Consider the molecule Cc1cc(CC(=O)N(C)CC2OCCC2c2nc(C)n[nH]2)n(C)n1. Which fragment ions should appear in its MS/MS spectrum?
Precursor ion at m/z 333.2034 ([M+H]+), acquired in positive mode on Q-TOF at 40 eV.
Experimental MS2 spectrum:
| m/z | rel. int. |
|---|---|
| 166.098 | 100 |
| 137.071 | 58 |
| 109.076 | 22 |
| 136.087 | 20 |
| 124.087 | 16 |
| 138.103 | 11 |
| 197.141 | 5 |
| 122.072 | 5 |
| 148.087 | 5 |
| 164.083 | 3 |
| 168.114 | 3 |
| 110.072 | 2 |
Collision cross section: 180.4
